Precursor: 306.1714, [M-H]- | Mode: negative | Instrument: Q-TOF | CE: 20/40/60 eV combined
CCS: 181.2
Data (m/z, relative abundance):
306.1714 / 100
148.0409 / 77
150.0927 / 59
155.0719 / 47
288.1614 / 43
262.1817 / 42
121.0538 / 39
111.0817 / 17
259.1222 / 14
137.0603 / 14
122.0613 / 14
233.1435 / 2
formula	C17H25NO4
smiles	CCOc1cc(NC(=O)CC(CC)(CC)C(=O)O)ccc1C
name	3-[(3-ethoxy-4-methylphenyl)carbamoyl]-2,2-diethylpropanoic acid
